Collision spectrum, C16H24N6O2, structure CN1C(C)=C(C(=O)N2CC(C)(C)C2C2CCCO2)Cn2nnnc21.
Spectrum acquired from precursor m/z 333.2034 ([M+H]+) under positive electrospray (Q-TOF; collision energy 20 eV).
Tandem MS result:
124.0875 (5) 139.1124 (11)[C9H15O+] 150.0670 (20)
156.1390 (20)[C9H18NO+] 168.1391 (5)[C10H18NO+] 178.0731 (100)[C7H8N5O+]
179.0834 (12) 333.2038 (29)[C16H25N6O2+]
Collision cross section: 182.1
